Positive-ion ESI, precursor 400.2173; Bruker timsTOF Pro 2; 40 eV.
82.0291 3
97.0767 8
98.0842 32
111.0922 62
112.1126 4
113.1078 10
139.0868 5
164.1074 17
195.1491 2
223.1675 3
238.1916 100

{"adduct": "[M+H]+", "candidate_formulas": "C21H29N5OS (+1.9 ppm), C20H34ClN3OS (-2.7 ppm), C20H31ClFN3O2 (+2.9 ppm), C16H29F4N5S (+5.1 ppm), C13H27F6N5O2 (+7.8 ppm); 61 CHNOPSFCl formulas within 10 ppm", "formula": "C21H29N5OS", "smiles": "O=C(CN1CCN(Cc2nnc(-c3ccccc3)s2)CC1)NC1CCCCC1"}
